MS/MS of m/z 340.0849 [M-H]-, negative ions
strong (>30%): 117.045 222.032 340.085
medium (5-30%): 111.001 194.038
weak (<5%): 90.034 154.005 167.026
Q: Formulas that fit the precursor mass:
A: C18H16ClN3O2 (-2.7 ppm), C13H18F3NO4S (+3.8 ppm), C13H22Cl2FN3S (+7.7 ppm); 76 CHNOPSFCl formulas within 10 ppm
Q: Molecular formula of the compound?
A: C18H16ClN3O2
Q: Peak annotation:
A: 222.032 C11H9ClNO2-; 194.038 C10H9ClNO-; 117.045 C7H5N2-
Q: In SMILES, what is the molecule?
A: N#Cc1cccc(NC(=O)CCCNC(=O)c2ccc(Cl)cc2)c1
Q: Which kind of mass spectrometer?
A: Bruker timsTOF Pro 2
Q: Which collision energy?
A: stepped 20/40/60 eV
Q: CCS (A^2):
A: 191.6
